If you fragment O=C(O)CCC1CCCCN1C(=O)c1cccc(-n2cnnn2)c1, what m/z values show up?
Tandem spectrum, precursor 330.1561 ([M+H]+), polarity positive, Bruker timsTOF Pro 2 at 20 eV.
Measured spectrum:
strong (>30%): 145.040
medium (5-30%): 117.044 140.107
